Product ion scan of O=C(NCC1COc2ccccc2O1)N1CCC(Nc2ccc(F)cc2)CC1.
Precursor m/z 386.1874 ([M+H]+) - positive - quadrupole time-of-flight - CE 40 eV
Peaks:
strong (>30%): 84.0810 [C5H10N+] 193.0778 [C10H10FN2O+]
medium (5-30%): 110.0601 [C6H8NO+] 122.0406 [C7H5FN+] 150.0719 [C9H9FN+] 176.0876 [C11H11FN+]
weak (<5%): 67.0547 [C5H7+] 221.1096 [C12H14FN2O+]
Ion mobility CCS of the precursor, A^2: 181.1
